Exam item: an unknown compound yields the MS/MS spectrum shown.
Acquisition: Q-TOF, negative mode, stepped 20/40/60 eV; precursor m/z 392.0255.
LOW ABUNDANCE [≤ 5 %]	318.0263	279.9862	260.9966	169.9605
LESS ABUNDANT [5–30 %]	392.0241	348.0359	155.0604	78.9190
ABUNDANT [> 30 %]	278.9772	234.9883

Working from [M-H]-: M = 392.0255 + 1.0073 = 393.0328 Da.
Allowing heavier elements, C16H16BrN3O4 fits at +0.9 ppm (RDBE 10).
Here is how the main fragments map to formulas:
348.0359 C15H15BrN3O2-, loss of carbon dioxide (CO2)
318.0263 C14H13BrN3O-, loss of C2H2O3
234.9883 C10H8BrN2-, loss of C6H7NO4
155.0604 C10H7N2-, loss of C6H8BrNO4
78.9190 Br-, loss of C16H15N3O4; bromide
Bond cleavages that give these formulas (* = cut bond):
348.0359 *C1COCCN1C(=O)c1cnn(-c2cccc(Br)c2)c1C
234.9883 *c1cnn(-c2cccc(Br)c2)c1C
155.0604 *c1cccc(-n2ncc(*)c2C)c1
Identity: 4-[1-(3-bromophenyl)-5-methyl-1H-pyrazole-4-carbonyl]morpholine-3-carboxylic acid, C16H16BrN3O4, structure O=C(c1cnn(-c2cccc(Br)c2)c1C)N1CCOCC1C(=O)O.
